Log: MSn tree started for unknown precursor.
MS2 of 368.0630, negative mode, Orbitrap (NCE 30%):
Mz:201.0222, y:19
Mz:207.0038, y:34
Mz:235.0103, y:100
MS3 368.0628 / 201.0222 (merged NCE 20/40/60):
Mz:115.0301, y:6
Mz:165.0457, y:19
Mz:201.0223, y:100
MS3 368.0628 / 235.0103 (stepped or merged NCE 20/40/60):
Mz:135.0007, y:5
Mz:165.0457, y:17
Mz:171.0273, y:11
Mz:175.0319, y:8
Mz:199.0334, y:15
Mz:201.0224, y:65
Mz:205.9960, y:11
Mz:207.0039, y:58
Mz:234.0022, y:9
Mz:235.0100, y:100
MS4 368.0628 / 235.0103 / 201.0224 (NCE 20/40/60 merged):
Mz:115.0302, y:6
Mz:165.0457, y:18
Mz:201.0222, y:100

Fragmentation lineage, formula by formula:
C19H15ClN3OS-, minus C8H7NO gives C11H8ClN2S-, minus H2S gives C11H6ClN2-
ADDUCT: [M-H]-
FORMULA: C19H16ClN3OS
SMILES: O=C(CSc1ccc(-c2ccc(Cl)cc2)nn1)NCc1ccccc1
